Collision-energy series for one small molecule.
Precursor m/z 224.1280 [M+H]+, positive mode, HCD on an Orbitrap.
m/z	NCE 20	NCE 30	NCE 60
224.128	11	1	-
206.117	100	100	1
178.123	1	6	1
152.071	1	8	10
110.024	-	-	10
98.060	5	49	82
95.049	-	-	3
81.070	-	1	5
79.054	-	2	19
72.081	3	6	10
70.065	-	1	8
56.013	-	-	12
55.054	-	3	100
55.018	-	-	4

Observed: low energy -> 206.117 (C12H16NO2+) base peak; high energy -> 55.054 (C4H7+) base peak.
{"formula": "C12H17NO3", "smiles": "O=C(O)C1CC=CCC1C(=O)N1CCCC1"}
